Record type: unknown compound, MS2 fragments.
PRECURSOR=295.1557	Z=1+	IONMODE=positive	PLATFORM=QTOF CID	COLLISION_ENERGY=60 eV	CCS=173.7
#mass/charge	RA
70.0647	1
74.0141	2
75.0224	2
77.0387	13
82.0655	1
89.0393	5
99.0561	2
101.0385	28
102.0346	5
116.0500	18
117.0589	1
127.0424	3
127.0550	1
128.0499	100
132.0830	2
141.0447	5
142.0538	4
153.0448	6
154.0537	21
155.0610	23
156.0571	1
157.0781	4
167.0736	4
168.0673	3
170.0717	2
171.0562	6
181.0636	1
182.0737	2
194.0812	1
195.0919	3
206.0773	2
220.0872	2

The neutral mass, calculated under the [M+H]+ assumption, is 295.1557 - 1.0073 = 294.1484 Da.
formula_candidates=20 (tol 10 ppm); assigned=C17H18N4O; error=+1.2 ppm; rdbe=11
Annotated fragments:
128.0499 C9H6N+, loss of C8H13N3O
127.0424 C9H5N+, loss of C8H14N3O
77.0387 C6H5+, loss of C11H14N4O; phenyl
Assign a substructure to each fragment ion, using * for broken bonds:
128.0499 *c1cccc2ncccc12
127.0424 *c1cccc2ncccc12
Formula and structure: C17H18N4O; CN(C)CC1(c2nc(-c3cccc4ncccc34)no2)CC1
